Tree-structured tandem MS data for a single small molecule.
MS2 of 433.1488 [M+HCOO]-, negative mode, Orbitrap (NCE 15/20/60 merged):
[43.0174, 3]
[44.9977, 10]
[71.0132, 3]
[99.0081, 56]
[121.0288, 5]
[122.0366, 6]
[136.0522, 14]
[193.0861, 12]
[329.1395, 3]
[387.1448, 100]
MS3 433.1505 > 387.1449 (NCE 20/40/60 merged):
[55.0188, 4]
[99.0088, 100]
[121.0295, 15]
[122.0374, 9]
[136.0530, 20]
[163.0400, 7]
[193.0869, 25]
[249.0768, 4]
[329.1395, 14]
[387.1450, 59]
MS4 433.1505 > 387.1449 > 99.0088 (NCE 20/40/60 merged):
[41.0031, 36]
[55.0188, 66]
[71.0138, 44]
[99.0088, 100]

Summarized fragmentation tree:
C22H25O9- -(CH2O2)-> C21H23O7- -(C17H20O4)-> C4H3O3-
1. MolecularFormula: C21H24O7
2. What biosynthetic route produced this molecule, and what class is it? Shikimates and Phenylpropanoids; Lignans; Dibenzylbutyrolactone lignans
3. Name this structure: Trachelogenin
4. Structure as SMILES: COc1cc(CC2(O)C(=O)OCC2Cc2ccc(OC)c(OC)c2)ccc1O
